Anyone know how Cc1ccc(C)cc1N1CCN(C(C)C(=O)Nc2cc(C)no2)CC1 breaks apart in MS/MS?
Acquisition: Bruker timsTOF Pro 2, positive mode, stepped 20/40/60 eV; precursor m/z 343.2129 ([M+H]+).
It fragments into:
m/z | Intensität % | Zuordnung
:--- | :--- | :---
84.0814 | 12 | C5H10N+
105.0702 | 3 | C8H9+
117.0586 | 2 | C8H7N+
132.0815 | 6 | C9H10N+
144.0813 | 5 | C10H10N+
145.0877 | 8 | C10H11N+
148.1127 | 7 | C10H14N+
160.1127 | 21 | C11H14N+
173.1077 | 2 | C11H13N2+
187.1239 | 3 | C12H15N2+
188.1314 | 14 | C12H16N2+
202.1469 | 5 | C13H18N2+
217.1711 | 100 | C14H21N2+
343.2134 | 41 | C19H27N4O2+
